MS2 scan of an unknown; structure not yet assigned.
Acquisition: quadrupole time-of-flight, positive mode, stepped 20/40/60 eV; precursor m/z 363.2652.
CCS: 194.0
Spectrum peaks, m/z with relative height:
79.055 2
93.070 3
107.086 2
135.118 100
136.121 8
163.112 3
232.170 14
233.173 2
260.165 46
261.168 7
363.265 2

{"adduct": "[M+H]+", "formula": "C21H34N2O3", "groups": "amide, methoxy, pyrrolidine", "smiles": "CCC(COC)NC(=O)C1CCCN1C(=O)C12CC3CC(CC(C3)C1)C2"}
